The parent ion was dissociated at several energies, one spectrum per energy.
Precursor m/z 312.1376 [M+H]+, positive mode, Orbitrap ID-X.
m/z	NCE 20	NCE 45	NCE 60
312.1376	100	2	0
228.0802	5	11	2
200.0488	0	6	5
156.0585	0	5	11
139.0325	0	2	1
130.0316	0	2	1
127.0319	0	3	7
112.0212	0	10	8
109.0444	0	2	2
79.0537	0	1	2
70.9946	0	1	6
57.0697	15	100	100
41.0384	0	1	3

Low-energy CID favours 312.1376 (C14H22N3O3S+), whereas high-energy CID favours 57.0697 (C4H9+).
Q: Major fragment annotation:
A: 228.0802 C9H14N3O2S+, 156.0585 C6H10N3S+, 57.0697 C4H9+
Q: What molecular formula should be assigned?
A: C14H21N3O3S
Q: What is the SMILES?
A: CCOC(=O)N1CCc2nc(NC(=O)C(C)(C)C)sc2C1
